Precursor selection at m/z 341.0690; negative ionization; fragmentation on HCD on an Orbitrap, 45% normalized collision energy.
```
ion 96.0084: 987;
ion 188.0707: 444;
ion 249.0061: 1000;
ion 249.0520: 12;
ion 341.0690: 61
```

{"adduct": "[M-H]-", "neutral_mass": "342.0771", "candidate_formulas": "C13H16Cl2N6O (0.0 ppm), C18H15ClN2O3 (-2.5 ppm), C18H18Cl2F2 (+2.7 ppm); 52 CHNOPSFCl formulas within 5 ppm", "formula": "C18H15ClN2O3", "fragments": "249.0061 C11H6ClN2O3-, 96.0084 C4H2NO2-", "smiles": "C(=O)(NN1C(=O)C2C3C=CC(C4CC34)C2C1=O)c1ccc(Cl)cc1"}
